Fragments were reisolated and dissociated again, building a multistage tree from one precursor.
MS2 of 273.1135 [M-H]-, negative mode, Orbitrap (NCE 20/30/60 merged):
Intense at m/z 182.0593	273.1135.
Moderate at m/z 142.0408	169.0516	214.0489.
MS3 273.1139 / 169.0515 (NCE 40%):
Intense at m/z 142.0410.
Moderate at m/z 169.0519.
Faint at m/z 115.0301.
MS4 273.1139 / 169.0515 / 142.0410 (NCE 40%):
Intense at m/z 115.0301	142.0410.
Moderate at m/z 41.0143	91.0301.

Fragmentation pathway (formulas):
C17H13N4-, minus C8H8 gives C9H5N4-, minus CHN gives C8H4N3-
Question: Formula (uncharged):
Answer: C17H14N4
Question: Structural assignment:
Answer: N#Cc1ccc2ncnc(NCCc3ccccc3)c2c1
Question: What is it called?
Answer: Senexin A
